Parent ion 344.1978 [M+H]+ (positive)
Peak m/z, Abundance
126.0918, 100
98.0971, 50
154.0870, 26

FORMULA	C19H25N3O3
FRAGMENTS	154.0870 C8H12NO2+, 126.0918 C7H12NO+, 98.0971 C6H12N+
SMILES	C1CCCCN(CC(=O)NCCc2c[nH]c3ccc(OC)cc23)C1=O
INSTRUMENT	Bruker timsTOF Pro 2
COLLISION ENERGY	40 eV
CCS	177.0
